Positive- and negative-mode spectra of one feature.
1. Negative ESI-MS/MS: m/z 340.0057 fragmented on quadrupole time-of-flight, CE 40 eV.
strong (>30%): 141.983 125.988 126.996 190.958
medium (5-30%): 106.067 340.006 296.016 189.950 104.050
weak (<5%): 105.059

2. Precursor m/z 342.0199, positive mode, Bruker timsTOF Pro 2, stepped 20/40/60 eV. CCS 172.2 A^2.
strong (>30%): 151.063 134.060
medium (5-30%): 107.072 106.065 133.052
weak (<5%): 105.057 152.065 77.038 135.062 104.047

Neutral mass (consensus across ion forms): 341.0130 from 340.0057 as [M-H]-; 341.0126 from 342.0199 as [M+H]+
What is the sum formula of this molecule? C14H12ClNO5S
Main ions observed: from the [M+H]+ precursor, 151.063 C8H9NO2+; 134.060 C8H8NO+; 133.052 C8H7NO+; 106.065 C7H8N+; 105.057 C7H7N+
Structure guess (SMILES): Cc1cc(NS(=O)(=O)c2cccc(Cl)c2O)ccc1C(=O)O
Q: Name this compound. 4-(3-chloro-2-hydroxybenzenesulfonamido)-2-methylbenzoic acid
